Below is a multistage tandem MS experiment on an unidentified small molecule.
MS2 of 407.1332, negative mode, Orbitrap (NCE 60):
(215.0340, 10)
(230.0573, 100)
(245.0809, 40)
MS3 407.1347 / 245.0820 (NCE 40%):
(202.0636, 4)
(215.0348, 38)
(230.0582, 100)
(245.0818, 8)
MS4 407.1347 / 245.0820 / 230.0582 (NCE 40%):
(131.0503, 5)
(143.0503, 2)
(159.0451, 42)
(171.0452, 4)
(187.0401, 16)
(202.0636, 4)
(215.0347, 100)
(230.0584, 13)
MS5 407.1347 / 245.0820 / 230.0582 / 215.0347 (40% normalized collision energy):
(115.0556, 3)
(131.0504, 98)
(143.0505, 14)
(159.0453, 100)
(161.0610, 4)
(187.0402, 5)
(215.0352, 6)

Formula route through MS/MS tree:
C20H23O9-, minus C6H10O5 gives C14H13O4-, minus CH3 gives C13H10O4-, minus CH3 gives C12H7O4-
Adduct	[M-H]-
Formula	C20H24O9
Class	Organic oxygen compounds / Organooxygen compounds
Np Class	Polyketides / Naphthalenes
Smiles	COc1cc(OC2OC(CO)C(O)C(O)C2O)c2c(O)c(C(C)=O)c(C)cc2c1
Name	Torachrysone 8-O-Glucoside
